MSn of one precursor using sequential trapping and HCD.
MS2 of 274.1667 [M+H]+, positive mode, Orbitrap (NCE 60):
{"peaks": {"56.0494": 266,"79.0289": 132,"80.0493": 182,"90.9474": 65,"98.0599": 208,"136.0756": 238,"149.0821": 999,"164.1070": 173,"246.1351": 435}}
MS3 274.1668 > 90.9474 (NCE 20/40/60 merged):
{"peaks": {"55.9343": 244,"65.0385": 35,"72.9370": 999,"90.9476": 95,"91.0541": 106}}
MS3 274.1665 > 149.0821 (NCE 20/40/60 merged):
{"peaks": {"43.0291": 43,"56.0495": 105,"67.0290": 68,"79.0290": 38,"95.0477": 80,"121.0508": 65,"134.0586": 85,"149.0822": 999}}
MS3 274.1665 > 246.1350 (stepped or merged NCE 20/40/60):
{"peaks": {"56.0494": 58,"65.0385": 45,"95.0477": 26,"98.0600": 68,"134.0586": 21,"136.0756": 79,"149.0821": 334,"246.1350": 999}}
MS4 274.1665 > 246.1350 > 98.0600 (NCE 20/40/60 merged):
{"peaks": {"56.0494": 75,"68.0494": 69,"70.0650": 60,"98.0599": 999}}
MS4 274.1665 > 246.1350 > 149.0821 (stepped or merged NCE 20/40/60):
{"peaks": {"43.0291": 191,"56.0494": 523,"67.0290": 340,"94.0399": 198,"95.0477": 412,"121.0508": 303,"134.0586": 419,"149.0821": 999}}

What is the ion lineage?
C14H20N5O+ -(C7H11NO)-> C7H9N4+
C14H20N5O+ -(C2H4)-> C12H16N5O+ -(C7H8N4)-> C5H8NO+
C14H20N5O+ -(C2H4)-> C12H16N5O+ -(C5H7NO)-> C7H9N4+
1. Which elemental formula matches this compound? C14H19N5O
2. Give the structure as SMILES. CCc1nnc2ccc(N3CCOC4(CCC4)C3)nn12
